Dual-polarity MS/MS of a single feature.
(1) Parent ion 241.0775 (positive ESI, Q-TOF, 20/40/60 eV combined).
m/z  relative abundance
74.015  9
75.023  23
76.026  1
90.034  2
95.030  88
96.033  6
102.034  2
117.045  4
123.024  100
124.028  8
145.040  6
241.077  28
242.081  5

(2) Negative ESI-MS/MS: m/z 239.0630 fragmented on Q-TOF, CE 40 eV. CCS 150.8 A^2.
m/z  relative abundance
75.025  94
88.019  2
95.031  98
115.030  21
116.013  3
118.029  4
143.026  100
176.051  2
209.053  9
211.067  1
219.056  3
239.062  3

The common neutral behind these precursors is 240.0702 from 241.0775 as [M+H]+; 240.0703 from 239.0630 as [M-H]-.
Q: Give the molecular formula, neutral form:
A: C14H9FN2O
Q: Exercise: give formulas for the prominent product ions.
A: from the [M+H]+ precursor, 145.040 C8H5N2O+, 123.024 C7H4FO+, 95.030 C6H4F+, 75.023 C6H3+, 74.015 C6H2+
Q: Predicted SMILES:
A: N#Cc1cccc(NC(=O)c2cccc(F)c2)c1
